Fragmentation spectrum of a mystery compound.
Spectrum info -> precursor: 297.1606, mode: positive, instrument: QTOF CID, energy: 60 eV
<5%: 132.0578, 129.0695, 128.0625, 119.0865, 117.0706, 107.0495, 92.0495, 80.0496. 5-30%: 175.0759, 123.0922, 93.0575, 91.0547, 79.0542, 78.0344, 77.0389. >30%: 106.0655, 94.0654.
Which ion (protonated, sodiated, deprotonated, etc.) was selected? [M+H]+. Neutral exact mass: 296.1525. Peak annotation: 175.0759 C11H11O2+, 123.0922 C7H11N2+, 106.0655 C7H8N+, 94.0654 C6H8N+, 93.0575 C6H7N+, 79.0542 C6H7+, 78.0344 C5H4N+, 77.0389 C6H5+. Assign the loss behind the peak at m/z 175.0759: C7H10N2. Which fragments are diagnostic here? 91.0547 = benzyl/tropylium, 77.0389 = phenyl. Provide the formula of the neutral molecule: C18H20N2O2. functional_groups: amide; phenol; benzene ring; pyridine. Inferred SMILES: C(CNC(=O)c1ccc2c(c1O)CCCC2)c1cccnc1.
